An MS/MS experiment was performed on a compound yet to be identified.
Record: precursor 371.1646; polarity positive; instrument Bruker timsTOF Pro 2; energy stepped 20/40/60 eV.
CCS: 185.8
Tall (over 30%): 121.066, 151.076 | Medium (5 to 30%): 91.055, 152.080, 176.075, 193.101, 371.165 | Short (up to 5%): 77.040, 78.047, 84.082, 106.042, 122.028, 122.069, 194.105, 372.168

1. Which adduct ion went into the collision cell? [M+H]+
2. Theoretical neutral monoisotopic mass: 370.1562
3. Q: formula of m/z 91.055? C7H7+
4. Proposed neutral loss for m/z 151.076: C8H16N2O3S
5. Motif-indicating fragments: 121.066 = methoxybenzyl; 91.055 = benzyl/tropylium; 84.082 = tetrahydropyridinium (piperidine type); 77.040 = phenyl
6. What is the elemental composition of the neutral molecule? C17H26N2O5S
7. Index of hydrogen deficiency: 6
8. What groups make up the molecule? amide, methoxy, sulfonamide, benzene ring, piperidine
9. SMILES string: CCS(=O)(=O)N1CCC(NC(=O)Cc2ccc(OC)cc2OC)CC1
10. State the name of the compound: 2-(2,4-dimethoxyphenyl)-N-[1-(ethanesulfonyl)piperidin-4-yl]acetamide
